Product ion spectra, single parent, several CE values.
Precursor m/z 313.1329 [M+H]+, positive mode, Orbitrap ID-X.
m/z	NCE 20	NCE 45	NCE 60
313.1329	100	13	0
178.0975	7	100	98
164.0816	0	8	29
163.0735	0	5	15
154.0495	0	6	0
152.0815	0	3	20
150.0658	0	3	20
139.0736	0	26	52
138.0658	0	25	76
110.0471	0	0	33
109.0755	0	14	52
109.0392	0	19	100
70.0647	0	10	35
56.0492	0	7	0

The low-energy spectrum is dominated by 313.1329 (C13H21N4O3S+), the high-energy spectrum by 109.0392 (C5H5N2O+).
- Give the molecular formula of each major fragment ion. 178.0975 C9H12N3O+, 164.0816 C8H10N3O+, 163.0735 C8H9N3O+, 152.0815 C7H10N3O+, 150.0658 C7H8N3O+, 139.0736 C6H9N3O+, 138.0658 C6H8N3O+, 110.0471 C5H6N2O+
- Empirical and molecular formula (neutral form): C13H20N4O3S
- Any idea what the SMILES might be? COc1ccnc(N2CCC(N(C)S(=O)(=O)C3CC3)C2)n1
